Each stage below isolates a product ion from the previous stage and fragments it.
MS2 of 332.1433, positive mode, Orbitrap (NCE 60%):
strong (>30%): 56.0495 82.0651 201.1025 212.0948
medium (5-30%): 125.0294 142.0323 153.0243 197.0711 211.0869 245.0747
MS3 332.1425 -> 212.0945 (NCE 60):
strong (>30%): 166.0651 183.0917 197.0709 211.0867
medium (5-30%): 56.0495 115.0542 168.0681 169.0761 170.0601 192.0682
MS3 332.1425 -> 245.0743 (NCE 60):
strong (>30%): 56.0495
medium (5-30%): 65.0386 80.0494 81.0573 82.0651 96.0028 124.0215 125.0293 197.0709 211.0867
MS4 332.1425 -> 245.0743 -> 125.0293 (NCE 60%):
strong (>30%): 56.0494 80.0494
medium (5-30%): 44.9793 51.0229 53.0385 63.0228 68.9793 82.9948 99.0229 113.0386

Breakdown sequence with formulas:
C17H22N3O2S+ -(C4H9NO)-> C13H13N2OS+ -(C7H6NO)-> C6H7NS+
Q: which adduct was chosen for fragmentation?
[M+H]+
Write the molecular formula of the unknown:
C17H21N3O2S
Assigned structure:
Cc1c(CC(=S)N2CCOCC2)c(=O)n(-c2ccccc2)n1C
